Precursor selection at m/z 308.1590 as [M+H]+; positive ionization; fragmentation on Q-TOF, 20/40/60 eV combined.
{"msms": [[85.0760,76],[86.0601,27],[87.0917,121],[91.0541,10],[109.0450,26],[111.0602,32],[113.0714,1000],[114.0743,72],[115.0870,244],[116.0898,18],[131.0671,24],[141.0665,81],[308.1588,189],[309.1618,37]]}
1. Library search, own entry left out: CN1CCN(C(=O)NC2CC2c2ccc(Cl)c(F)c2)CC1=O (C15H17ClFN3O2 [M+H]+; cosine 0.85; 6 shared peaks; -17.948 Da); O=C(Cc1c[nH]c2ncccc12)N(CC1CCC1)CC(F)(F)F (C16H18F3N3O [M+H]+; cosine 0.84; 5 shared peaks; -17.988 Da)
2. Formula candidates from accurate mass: C16H22FN3S (-0.4 ppm), C15H24ClF2NO (+0.9 ppm), C13H20F3N3O2 (+3.1 ppm), C10H21N5O6 (+8.3 ppm); 20 CHNOPSFCl formulas within 10 ppm
3. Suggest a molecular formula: C13H20F3N3O2
4. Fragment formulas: 141.0665 C6H9N2O2+, 115.0870 C5H11N2O+, 113.0714 C5H9N2O+, 111.0602 C7H8F+, 87.0917 C4H11N2+, 85.0760 C4H9N2+
5. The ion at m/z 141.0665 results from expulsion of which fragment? C7H12F3N
6. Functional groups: lactam; urea; piperazine; trifluoromethyl
7. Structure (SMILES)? CN1CCN(C(=O)NC(C2CCCC2)C(F)(F)F)CC1=O
